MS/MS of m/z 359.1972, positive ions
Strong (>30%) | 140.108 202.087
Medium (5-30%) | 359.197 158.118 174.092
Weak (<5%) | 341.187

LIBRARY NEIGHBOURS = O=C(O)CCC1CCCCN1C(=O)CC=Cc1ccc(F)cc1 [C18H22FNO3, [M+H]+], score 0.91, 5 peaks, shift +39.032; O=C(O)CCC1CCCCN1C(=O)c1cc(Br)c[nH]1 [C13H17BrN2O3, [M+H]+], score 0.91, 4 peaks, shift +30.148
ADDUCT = [M+H]+
CANDIDATE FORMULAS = C13H23F5N6 (-1.4 ppm), C20H26N2O4 (+1.9 ppm), C11H31N6O3PS (-4.7 ppm), C16H32ClFO5 (-6.4 ppm), C15H32F2N2OS2 (-6.9 ppm); 55 CHNOPSFCl formulas within 10 ppm
FORMULA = C20H26N2O4
PRECURSOR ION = C20H27N2O4+
FRAGMENTS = 202.087 C12H12NO2+, 174.092 C11H12NO+, 158.118 C8H16NO2+, 140.108 C8H14NO+
NAME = 3-(1-{2-[4-(2-oxopyrrolidin-1-yl)phenyl]acetyl}piperidin-2-yl)propanoic acid
SMILES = O=C(O)CCC1CCCCN1C(=O)Cc1ccc(N2CCCC2=O)cc1
INSTRUMENT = Bruker timsTOF Pro 2
COLLISION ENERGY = 20 eV
CCS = 185.9
